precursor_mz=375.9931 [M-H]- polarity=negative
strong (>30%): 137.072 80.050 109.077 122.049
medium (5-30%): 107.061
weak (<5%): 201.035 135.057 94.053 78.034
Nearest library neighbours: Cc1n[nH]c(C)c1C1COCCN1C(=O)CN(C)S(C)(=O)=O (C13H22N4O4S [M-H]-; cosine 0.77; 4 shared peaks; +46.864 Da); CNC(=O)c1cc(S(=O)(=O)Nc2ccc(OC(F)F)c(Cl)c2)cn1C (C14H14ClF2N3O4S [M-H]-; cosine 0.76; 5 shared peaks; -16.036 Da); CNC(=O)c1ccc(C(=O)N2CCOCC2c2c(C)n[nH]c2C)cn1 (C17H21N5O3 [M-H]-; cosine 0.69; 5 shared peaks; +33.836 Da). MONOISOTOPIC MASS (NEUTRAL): 377.0004. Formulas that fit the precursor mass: C13H13Cl2N3O4S (0.0 ppm), C14H2F3N5O5 (-1.1 ppm), C9H5F6N5O3S (-3.6 ppm), C10H14F2NO6PS2 (+9.4 ppm), C15H8F5NOS2 (+9.6 ppm); 161 CHNOPSFCl formulas within 10 ppm. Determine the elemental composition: C13H13Cl2N3O4S. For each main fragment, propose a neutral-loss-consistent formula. 137.072 C7H9N2O-; 109.077 C6H9N2-; 80.050 C5H6N-. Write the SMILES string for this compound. c1(NS(=O)(=O)c2cc(C(=O)NC)n(C)c2)cc(Cl)c(Cl)cc1O. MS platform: Bruker timsTOF Pro 2. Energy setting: 60 eV. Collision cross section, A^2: 170.1.
